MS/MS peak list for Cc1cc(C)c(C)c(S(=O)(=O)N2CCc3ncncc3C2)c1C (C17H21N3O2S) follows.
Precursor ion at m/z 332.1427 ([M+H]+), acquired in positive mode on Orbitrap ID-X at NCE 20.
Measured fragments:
107.0602 183 [C6H7N2+]
134.0712 44 [C7H8N3+]
135.0790 43 [C7H9N3+]
151.1117 21
332.1422 1000 [C17H22N3O2S+]
